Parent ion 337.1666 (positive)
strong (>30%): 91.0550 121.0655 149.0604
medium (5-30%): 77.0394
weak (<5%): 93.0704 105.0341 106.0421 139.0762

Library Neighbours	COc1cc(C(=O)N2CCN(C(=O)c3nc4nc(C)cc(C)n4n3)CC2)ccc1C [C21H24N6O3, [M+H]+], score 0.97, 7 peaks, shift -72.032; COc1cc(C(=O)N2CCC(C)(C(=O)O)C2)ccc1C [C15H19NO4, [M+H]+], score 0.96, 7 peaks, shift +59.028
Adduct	[M+H]+
Formula	C19H20N4O2
Fragments	149.0604 C9H9O2+; 121.0655 C8H9O+; 91.0550 C7H7+; 77.0394 C6H5+
Groups	amide, methoxy, benzene ring
Smiles	CCc1n[nH]c(-c2ccccc2NC(=O)c2ccc(C)c(OC)c2)n1
Name	N-[2-(3-ethyl-1H-1,2,4-triazol-5-yl)phenyl]-3-methoxy-4-methylbenzamide
Instrument	Bruker timsTOF Pro 2
Collision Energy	40 eV
Ccs	185.4
